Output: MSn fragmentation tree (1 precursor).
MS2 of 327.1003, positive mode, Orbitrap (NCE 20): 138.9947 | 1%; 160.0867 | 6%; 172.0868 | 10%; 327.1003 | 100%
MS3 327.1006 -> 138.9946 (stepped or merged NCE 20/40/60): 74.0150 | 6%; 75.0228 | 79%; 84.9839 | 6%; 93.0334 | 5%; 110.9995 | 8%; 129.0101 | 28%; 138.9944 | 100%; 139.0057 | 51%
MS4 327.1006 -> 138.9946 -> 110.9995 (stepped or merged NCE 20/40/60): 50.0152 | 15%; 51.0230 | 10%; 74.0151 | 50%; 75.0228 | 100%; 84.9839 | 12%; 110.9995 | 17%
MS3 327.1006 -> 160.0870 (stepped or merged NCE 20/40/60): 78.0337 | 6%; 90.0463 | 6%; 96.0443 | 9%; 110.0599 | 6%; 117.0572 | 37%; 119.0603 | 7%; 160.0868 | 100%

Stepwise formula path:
C17H16ClN4O+ -(C10H12N4)-> C7H4ClO+ -(CO)-> C6H4Cl+
C17H16ClN4O+ -(C8H6ClNO)-> C9H10N3+
ADDUCT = [M+H]+
FORMULA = C17H15ClN4O
SMILES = Cn1nc(-c2ccccn2)cc1CNC(=O)c1cccc(Cl)c1
